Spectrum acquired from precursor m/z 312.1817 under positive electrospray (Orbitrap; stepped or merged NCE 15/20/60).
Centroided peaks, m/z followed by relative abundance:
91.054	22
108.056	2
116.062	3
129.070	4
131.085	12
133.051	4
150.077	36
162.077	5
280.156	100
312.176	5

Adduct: [M+H]+
Formula: C17H21N5O
Smiles: CCC(CNc1ncnc2c1ncn2C)(OC)c1ccccc1
